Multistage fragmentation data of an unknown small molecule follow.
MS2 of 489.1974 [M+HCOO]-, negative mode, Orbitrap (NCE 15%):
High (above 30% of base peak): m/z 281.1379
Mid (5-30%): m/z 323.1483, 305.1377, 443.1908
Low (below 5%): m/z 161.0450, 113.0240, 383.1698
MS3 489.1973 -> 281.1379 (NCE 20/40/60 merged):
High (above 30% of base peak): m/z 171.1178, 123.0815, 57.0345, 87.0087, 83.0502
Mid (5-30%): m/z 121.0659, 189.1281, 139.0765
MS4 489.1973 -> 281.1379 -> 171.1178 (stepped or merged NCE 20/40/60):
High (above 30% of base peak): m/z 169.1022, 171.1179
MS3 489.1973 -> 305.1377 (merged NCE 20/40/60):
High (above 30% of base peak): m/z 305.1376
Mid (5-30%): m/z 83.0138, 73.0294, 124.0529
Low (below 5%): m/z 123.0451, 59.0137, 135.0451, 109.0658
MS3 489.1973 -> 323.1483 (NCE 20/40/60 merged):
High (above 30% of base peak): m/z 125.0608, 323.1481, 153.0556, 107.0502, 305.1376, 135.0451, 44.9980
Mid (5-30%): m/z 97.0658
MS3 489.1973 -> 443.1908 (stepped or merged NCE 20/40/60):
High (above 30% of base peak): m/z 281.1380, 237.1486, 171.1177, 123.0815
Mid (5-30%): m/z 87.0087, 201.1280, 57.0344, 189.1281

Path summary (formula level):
C22H33O12- -(C7H12O7)-> C15H21O5- -(C2H6O5)-> C13H15-
C22H33O12- -(C5H12O7)-> C17H21O5-
C22H33O12- -(C5H10O6)-> C17H23O6-
C22H33O12- -(CH2O2)-> C21H31O10-
1. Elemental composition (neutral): C21H32O10
2. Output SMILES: CC(C=CC1(O)C2(C)COC1(C)CC(O)C2)=CC(=O)OC1OC(CO)C(O)C(O)C1O
